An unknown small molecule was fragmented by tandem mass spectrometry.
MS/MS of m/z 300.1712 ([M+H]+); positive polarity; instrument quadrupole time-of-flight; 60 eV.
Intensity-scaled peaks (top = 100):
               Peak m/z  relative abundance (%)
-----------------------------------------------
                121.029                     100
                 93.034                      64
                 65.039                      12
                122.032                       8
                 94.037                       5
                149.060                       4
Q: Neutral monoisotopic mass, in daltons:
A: 299.1634
Q: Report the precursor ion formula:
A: C17H22N3O2+
Q: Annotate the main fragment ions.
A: 121.029 C7H5O2+; 93.034 C6H5O+; 65.039 C5H5+
Q: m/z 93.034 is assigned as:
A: C6H5O+
Q: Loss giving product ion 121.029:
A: C10H17N3
Q: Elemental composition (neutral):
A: C17H21N3O2
Q: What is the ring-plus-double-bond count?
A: 9
Q: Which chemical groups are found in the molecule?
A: amide; benzene ring; piperidine; pyrazole
Q: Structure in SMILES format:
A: [nH]1nccc1C1CCCN(C(=O)c2ccc(OCC)cc2)C1
